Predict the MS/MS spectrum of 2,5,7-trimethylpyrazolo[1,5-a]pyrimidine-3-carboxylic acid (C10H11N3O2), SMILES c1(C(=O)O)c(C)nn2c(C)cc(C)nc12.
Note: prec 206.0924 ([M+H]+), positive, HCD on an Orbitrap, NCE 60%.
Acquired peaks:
ABUNDANT (>30%): m/z 67.0290, 93.0447, 125.0709, 133.0760, 206.0924
LESS ABUNDANT (5-30%): m/z 42.0339, 53.0386, 65.0385, 66.0338, 68.0130, 79.0290, 80.0494, 82.0651, 92.0494, 107.0603, 119.0604, 120.0556, 134.0712, 160.0869, 188.0818
